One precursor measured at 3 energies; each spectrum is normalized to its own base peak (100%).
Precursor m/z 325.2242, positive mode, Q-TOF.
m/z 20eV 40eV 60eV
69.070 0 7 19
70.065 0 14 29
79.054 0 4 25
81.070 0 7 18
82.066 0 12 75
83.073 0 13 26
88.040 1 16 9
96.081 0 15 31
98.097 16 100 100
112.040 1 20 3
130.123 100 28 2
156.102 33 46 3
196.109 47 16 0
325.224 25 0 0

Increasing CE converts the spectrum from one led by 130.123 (C7H16NO+) to one led by 98.097 (C6H12N+).
1. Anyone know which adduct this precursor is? [M+H]+
2. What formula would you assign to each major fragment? 196.109 C9H14N3O2+, 156.102 C8H14NO2+, 130.123 C7H16NO+, 112.040 C5H6NO2+, 98.097 C6H12N+, 96.081 C6H10N+, 83.073 C5H9N+, 82.066 C5H8N+
3. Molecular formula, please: C16H28N4O3
4. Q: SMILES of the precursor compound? C(CNC(=O)N1CCC(C)C(OC)C1)Cc1nc(C(C)C)no1
